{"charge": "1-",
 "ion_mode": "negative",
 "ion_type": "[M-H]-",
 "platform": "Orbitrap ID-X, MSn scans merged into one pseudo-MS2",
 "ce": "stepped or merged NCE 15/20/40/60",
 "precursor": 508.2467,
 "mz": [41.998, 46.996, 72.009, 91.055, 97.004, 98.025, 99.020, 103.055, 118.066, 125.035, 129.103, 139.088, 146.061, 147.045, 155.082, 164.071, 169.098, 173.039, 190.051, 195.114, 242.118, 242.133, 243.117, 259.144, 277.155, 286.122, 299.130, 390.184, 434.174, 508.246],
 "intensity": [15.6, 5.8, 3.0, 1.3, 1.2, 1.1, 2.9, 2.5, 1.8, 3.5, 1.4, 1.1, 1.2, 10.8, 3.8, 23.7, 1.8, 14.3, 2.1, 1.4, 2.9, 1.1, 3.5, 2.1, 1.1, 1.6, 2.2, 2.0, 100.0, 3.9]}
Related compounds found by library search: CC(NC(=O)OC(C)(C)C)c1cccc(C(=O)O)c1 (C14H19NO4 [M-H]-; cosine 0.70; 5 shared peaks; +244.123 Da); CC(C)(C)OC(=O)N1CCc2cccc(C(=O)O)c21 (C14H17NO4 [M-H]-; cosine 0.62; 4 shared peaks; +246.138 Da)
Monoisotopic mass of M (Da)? 509.2560
Candidate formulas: C26H40FN3O2S2 (-1.2 ppm), C26H35ClF3N5 (+1.3 ppm), C24H41ClFNO7 (-3.1 ppm), C25H39N3O6S (-3.9 ppm), C16H41FN7O6PS (-4.1 ppm); 108 CHNOPSFCl formulas within 5 ppm
Assigned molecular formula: C25H39N3O6S
Looking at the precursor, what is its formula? C25H38N3O6S-
Fragment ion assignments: 434.174 C21H28N3O5S-; 243.117 C11H19N2O2S-; 173.039 C6H9N2O2S-; 164.071 C9H10NO2-; 155.082 C7H11N2O2-; 147.045 C9H7O2-; 46.996 CH3S-; 41.998 CNO-
How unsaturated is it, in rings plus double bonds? 8
Compound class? Amino acids, peptides, and analogues
2D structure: CSCCC(NC(=O)OC(C)(C)C)C(=O)NC(CC(C)C)C(=O)NC(Cc1ccccc1)C(=O)O
Name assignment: Boc-Met-Leu-Phe-OH
